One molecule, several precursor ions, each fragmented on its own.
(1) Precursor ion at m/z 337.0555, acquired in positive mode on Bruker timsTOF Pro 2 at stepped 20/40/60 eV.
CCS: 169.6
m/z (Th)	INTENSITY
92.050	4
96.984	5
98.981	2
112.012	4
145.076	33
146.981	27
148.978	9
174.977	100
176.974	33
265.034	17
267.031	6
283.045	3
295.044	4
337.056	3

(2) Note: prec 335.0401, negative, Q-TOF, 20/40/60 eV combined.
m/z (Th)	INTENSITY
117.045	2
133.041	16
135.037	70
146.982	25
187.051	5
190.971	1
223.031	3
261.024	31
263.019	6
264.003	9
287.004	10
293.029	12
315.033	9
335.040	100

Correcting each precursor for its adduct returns 336.0482 from 337.0555 as [M+H]+; 336.0474 from 335.0401 as [M-H]-.
formula	C16H11ClF2N2O2
fragments	from the [M-H]- precursor, 293.029 C14H8ClF2N2O-; 287.004 C14H5ClFN2O2-; 264.003 C13H5ClF2NO-; 261.024 C13H7ClFN2O-; 146.982 C6H2ClF2-
smiles	O=C1CCN(C(=O)c2ccc(F)c(Cl)c2F)c2ccccc2N1
